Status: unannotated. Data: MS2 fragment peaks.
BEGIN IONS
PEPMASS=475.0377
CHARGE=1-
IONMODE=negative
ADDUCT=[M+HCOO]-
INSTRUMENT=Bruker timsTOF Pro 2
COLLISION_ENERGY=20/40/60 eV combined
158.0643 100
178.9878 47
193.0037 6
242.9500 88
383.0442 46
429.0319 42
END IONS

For [M+HCOO]- the neutral molecule weighs 475.0377 - 44.9982 = 430.0395.
formula_candidates=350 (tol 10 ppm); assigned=C15H18ClF3N2O3S2; error=-1.0 ppm; rdbe=6
Formulas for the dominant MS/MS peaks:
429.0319 C15H17ClF3N2O3S2-, loss of formic acid from the adduct (CH2O2)
383.0442 C14H15ClF3N2O3S-, loss of C2H4O2S
242.9500 C7H3ClF3O2S-, loss of C9H16N2O3S
158.0643 C7H12NOS-, loss of C9H7ClF3NO4S
Candidate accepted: CC(C)(C)NC(=O)C1CSCN1S(=O)(=O)c1ccc(Cl)c(C(F)(F)F)c1, C15H18ClF3N2O3S2.
